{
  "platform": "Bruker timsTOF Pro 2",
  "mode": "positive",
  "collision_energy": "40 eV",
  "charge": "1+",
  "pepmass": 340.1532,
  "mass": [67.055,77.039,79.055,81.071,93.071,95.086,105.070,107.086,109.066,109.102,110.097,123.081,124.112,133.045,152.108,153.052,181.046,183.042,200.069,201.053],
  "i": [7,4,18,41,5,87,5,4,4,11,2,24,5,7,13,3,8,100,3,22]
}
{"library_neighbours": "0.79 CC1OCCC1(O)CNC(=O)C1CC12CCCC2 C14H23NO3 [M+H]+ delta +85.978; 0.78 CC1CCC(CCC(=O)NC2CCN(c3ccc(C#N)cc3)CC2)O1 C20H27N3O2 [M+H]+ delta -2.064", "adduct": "[M+H]+", "neutral_mass": "339.1446", "formula": "C18H20F3NO2", "fragments": "183.042 C10H6F3+, 95.086 C7H11+, 81.071 C6H9+", "smiles": "O=C(CC1CCCCC1O)NCC#Cc1ccc(C(F)(F)F)cc1"}
